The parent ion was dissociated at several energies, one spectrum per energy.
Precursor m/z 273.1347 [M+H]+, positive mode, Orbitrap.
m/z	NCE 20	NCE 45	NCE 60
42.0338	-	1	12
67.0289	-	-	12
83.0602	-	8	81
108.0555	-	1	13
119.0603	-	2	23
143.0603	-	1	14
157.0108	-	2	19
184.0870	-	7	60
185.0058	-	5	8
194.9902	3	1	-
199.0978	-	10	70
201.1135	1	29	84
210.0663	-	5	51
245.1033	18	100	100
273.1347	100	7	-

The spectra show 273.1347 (C14H17N4O2+) as the strongest signal at low energy, with 245.1033 (C12H13N4O2+) taking its place at high energy.
fragments	245.1033 C12H13N4O2+, 210.0663 C12H8N3O+, 201.1135 C11H13N4+, 199.0978 C11H11N4+, 184.0870 C11H10N3+, 108.0555 C5H6N3+
formula	C14H16N4O2
smiles	CCOC(=O)c1ccc(Nc2nc(C)cc(N)n2)cc1
